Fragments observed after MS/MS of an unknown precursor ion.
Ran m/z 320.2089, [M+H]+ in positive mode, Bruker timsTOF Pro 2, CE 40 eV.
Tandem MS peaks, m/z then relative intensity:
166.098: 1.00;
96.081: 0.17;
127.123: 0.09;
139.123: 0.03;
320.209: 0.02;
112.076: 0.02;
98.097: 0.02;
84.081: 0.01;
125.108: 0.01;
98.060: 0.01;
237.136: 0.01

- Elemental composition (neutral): C16H25N5O2
- Name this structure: 2-[2-(4-cyclopropylpiperazin-1-yl)-2-oxoethyl]-2H,3H,5H,6H,7H,8H,9H-[1,2,4]triazolo[4,3-a]azepin-3-one
- Top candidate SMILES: O=C(Cn1nc2n(c1=O)CCCCC2)N1CCN(C2CC2)CC1
